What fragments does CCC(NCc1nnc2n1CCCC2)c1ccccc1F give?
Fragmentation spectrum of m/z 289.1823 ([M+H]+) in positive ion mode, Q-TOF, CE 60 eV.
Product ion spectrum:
> '82.041': 19.3
> '83.030': 7.4
> '83.049': 11.2
> '96.057': 9.8
> '109.045': 100.0
> '124.088': 73.5
> '136.088': 12.5
CCS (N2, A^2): 163.8
